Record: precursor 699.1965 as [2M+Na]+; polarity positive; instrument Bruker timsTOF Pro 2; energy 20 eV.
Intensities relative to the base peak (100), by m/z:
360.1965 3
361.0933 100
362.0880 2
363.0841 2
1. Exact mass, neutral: 338.1033
2. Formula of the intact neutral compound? C16H19ClN2O4
